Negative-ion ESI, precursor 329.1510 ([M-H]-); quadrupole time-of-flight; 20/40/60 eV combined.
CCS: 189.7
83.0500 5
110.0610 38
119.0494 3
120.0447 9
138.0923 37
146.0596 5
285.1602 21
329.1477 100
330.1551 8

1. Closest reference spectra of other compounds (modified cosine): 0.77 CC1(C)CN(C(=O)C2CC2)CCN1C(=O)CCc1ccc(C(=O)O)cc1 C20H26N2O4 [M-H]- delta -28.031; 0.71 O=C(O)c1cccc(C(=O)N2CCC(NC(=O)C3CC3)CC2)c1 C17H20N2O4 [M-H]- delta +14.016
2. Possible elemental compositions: C18H22N2O4 (+1.0 ppm), C16H24F2N2OS (+1.6 ppm), C18H22F4O (-7.3 ppm), C13H28FO6P (-7.5 ppm), C14H18N8O2 (+9.1 ppm); 48 CHNOPSFCl formulas within 10 ppm
3. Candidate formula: C18H22N2O4
4. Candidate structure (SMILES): CC1(C)CN(C(=O)C2CC2)CCN1C(=O)c1cccc(C(=O)O)c1
